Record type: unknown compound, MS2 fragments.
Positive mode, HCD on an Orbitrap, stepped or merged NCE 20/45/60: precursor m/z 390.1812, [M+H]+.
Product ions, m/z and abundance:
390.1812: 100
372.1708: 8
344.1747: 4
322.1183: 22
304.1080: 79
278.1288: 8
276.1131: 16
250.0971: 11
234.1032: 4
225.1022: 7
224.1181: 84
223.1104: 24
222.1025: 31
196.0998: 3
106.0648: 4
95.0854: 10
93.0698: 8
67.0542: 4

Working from [M+H]+: M = 390.1812 - 1.0073 = 389.1739 Da.
The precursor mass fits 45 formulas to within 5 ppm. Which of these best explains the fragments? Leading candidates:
C23H23N3O3 0.0 ppm, 100%
C13H21F2N9O3 +1.0 ppm, 100%
C16H23N9OS -1.8 ppm, 92%
C17H24N7O2P +2.6 ppm, 93%
Result: C23H23N3O3 (0.0 ppm, RDBE 14). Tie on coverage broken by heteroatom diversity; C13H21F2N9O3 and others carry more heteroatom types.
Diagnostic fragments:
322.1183 C18H16N3O3+, loss of isoprene (C5H8)
304.1080 C18H14N3O2+, loss of C5H10O
224.1181 C14H14N3+, loss of C9H10O3
223.1104 C14H13N3+, loss of C9H11O3
222.1025 C14H12N3+, loss of C9H12O3
Fragmentation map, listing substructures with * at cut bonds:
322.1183 *C(C(=O)O)C(*)C(=O)Nc1ccc(-c2cn3cccc(C)c3n2)cc1
224.1181 *Nc1ccc(-c2cn3cccc(C)c3n2)cc1
223.1104 *Nc1ccc(-c2cn3cccc(C)c3n2)cc1
222.1025 *Nc1ccc(-c2cn3cccc(C)c3n2)cc1
It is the C23H23N3O3 compound drawn as CC1=CCC(C(=O)O)C(C(=O)Nc2ccc(-c3cn4cccc(C)c4n3)cc2)C1.
